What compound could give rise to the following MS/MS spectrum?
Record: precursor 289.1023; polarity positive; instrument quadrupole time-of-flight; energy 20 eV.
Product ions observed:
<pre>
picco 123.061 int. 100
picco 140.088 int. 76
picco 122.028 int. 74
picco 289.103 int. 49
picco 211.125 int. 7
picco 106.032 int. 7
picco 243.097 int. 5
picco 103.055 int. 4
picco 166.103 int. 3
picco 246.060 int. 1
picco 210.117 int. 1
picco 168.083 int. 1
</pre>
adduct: [M+H]+
formula: C12H17FN2O3S
smiles: CC(NS(C)(=O)=O)C(=O)NCCc1ccc(F)cc1
